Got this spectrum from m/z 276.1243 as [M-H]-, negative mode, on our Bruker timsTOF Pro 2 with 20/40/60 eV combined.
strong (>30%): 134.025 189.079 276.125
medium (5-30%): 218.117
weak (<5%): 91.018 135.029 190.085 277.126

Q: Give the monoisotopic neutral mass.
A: 277.1314
Q: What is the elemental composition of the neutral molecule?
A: C15H19NO4
Q: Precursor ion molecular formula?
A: C15H18NO4-
Q: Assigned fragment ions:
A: 189.079 C11H11NO2-, 134.025 C7H4NO2-
Q: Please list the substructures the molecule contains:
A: ester; amide; benzene ring
Q: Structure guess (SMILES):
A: c1(OCC(=O)OCC)cccc(NC(=O)C2CCC2)c1
